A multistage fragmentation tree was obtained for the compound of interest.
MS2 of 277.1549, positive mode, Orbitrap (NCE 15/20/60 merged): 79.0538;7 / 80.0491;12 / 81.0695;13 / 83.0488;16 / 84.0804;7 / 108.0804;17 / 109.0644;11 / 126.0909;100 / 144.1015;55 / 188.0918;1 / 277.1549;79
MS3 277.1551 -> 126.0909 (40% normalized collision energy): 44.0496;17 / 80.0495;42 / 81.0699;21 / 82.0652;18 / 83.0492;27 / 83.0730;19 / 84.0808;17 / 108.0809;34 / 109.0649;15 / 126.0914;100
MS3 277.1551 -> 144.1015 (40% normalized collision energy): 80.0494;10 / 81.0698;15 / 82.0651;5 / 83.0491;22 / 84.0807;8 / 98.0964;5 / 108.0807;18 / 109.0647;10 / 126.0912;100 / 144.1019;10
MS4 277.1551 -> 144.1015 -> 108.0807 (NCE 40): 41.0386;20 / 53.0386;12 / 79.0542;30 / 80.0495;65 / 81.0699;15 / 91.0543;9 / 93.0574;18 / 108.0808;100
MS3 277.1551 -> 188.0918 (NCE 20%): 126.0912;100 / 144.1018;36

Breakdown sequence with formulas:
C15H21N2O3+ -(C8H9NO2)-> C7H12NO+
C15H21N2O3+ -(C8H7NO)-> C7H14NO2+ -(H4O2)-> C7H10N+
- Anyone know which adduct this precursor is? [M+H]+
- Identify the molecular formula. C15H20N2O3
- Suggested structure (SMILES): N1(C(=O)Nc2cccc(C)c2)CCCC(CC(=O)O)C1
